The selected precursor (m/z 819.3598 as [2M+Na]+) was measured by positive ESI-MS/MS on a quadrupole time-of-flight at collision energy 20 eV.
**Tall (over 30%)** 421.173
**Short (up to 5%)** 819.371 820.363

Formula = C22H26N2O5
